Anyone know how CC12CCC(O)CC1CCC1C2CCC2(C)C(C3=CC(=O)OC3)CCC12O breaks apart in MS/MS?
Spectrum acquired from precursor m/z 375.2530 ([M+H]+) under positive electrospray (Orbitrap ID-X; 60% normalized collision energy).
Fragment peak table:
67.054[472] "C5H7+"
79.054[883] "C6H7+"
81.070[596] "C6H9+"
91.054[676] "C7H7+"
93.070[782] "C7H9+"
95.085[632] "C7H11+"
105.070[999] "C8H9+"
107.085[577] "C8H11+"
119.085[450] "C9H11+"
131.085[729] "C10H11+"
145.101[514] "C11H13+"
159.117[434] "C12H15+"
